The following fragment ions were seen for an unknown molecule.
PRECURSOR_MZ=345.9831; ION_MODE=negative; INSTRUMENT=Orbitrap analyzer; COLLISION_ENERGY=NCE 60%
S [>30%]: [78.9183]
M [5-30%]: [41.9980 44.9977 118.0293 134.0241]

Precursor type [M-H]-; M(neutral) = 345.9831 + 1.0073 = 346.9904 Da.
Allowing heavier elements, C14H10BrN3O3 fits at -0.5 ppm (RDBE 11).
Fragment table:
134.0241 C7H4NO2-, loss of C7H5BrN2O
118.0293 C7H4NO-, loss of C7H5BrN2O2
78.9183 Br-, loss of C14H9N3O3; bromide
44.9977 CHO2-, loss of C13H8BrN3O
41.9980 CNO-, loss of C13H9BrN2O2; cyanate
We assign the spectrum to N'-(1,3-benzodioxol-5-ylmethylene)-5-bromonicotinohydrazide, formula C14H10BrN3O3, SMILES c1ncc(Br)cc1C(=O)NN=Cc1ccc2c(c1)OCO2.
